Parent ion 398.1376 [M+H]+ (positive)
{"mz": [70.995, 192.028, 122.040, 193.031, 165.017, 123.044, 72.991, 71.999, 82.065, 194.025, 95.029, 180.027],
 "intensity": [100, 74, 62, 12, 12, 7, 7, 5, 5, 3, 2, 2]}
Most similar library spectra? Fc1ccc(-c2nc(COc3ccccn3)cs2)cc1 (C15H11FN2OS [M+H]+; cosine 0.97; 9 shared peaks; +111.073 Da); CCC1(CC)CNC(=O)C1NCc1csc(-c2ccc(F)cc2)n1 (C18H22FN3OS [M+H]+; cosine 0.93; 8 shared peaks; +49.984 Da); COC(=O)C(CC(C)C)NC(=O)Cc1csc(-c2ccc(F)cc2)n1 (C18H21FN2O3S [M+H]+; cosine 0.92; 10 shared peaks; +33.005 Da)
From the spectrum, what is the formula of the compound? C18H24FN3O2S2
Predicted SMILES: CCCS(=O)(=O)NC1CCN(Cc2csc(-c3ccc(F)cc3)n2)CC1
What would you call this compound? N-(1-{[2-(4-fluorophenyl)-1,3-thiazol-4-yl]methyl}piperidin-4-yl)propane-1-sulfonamide
Instrument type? Bruker timsTOF Pro 2
Collision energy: 60 eV
CCS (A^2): 197.0
